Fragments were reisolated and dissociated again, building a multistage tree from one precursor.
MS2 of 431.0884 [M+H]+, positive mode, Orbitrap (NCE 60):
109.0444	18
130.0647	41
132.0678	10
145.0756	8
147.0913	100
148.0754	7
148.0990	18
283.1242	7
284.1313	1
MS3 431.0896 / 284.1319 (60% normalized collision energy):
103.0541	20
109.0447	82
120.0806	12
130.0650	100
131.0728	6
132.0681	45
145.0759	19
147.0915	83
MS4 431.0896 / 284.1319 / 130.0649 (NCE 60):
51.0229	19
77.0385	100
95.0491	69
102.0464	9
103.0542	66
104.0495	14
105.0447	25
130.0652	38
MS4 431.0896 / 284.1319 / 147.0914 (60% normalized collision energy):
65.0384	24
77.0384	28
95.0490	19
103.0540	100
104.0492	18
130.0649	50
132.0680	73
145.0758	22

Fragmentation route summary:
C21H20FN2O3S2+, minus C4H3O2S2 gives C17H17FN2O+, minus C8H9FNO gives C9H8N+
C21H20FN2O3S2+, minus C4H3O2S2 gives C17H17FN2O+, minus C8H6FO gives C9H11N2+
1. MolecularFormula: C21H19FN2O3S2
2. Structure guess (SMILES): O=C(Cc1ccc(F)cc1)Nc1ccc2c(c1)N(S(=O)(=O)c1cccs1)CCC2
